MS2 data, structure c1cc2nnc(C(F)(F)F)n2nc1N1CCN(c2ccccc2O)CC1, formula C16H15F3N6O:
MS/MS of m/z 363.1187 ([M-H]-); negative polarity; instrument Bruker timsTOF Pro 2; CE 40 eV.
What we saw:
strong (>30%): 202.034 175.024
medium (5-30%): 228.051 187.023 134.060 132.044
weak (<5%): 159.018
